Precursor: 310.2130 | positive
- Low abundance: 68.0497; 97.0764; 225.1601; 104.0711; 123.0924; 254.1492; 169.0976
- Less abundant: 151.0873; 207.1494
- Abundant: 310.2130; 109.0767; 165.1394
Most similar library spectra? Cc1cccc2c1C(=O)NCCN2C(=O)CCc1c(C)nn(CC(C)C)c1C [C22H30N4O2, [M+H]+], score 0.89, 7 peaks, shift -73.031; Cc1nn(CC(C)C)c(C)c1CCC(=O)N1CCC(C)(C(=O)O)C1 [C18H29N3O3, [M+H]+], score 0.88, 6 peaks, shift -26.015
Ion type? [M+H]+
Give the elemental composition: C16H27N3O3
Groups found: carboxylic acid, amide, pyrazole
Elucidated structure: Cc1nn(CC(C)C)c(C)c1CCC(=O)NC(C)CC(=O)O
Instrument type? Bruker timsTOF Pro 2
Which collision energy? stepped 20/40/60 eV
CCS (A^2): 173.3
